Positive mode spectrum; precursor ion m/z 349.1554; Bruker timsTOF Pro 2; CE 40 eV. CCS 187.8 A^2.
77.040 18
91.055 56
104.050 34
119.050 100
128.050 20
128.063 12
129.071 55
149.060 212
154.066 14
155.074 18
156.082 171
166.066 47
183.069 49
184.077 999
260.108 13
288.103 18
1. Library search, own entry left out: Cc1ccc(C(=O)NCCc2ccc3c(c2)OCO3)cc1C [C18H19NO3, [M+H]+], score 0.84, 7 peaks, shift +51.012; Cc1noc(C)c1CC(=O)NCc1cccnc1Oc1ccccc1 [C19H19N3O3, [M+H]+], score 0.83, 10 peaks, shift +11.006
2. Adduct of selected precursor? [M+H]+
3. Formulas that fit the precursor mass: C21H20N2O3 (+2.1 ppm), C13H21F5N2O3 (+2.6 ppm), C11H26F2N4O2S2 (+4.6 ppm), C21H23ClF2 (+7.1 ppm); 69 CHNOPSFCl formulas within 10 ppm
4. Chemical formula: C21H20N2O3
5. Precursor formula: C21H21N2O3+
6. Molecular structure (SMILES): COCc1ccccc1C(=O)NCc1ccc(Oc2ccccc2)nc1
